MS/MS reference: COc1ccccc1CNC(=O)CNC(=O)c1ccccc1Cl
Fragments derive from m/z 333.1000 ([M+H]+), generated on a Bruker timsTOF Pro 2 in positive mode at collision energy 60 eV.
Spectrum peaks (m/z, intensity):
{75.0240: 4; 91.0547: 100; 93.0702: 2; 110.9997: 21; 121.0655: 7; 138.9950: 35}
CCS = 245.9
